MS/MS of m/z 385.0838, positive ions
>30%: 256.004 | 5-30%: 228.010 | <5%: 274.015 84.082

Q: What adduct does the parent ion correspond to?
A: [M+H]+
Q: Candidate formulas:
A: C11H21Cl2F3N4OS (0.0 ppm), C9H17ClF4N6O2S (+1.8 ppm), C17H15F3N2O3S (+2.5 ppm), C10H19ClF2N2O9 (+4.7 ppm), C14H13F5N2O5 (+5.4 ppm); 198 CHNOPSFCl formulas within 10 ppm
Q: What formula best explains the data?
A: C17H15F3N2O3S
Q: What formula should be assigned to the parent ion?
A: C17H16F3N2O3S+
Q: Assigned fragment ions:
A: 256.004 C11H5F3NOS+
Q: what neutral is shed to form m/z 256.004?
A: C6H11NO2
Q: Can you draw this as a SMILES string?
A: O=C(O)C1CCCN(C(=O)c2csc(-c3cccc(C(F)(F)F)c3)n2)C1
Q: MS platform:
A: Bruker timsTOF Pro 2
Q: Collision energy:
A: 40 eV
Q: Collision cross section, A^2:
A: 182.2
